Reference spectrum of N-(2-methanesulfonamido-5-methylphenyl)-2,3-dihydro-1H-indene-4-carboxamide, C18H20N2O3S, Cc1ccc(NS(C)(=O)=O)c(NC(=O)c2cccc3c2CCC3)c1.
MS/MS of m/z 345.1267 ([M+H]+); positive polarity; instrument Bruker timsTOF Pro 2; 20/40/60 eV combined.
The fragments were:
dominant [above 30% of base peak]: [145.066 [C10H9O+] / 117.071 [C9H9+]]
intermediate [5-30%]: [115.055 [C9H7+] / 91.055 [C7H7+]]
minor [below 5%]: [266.142 [C17H18N2O+]]
Ion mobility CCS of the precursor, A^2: 253.3
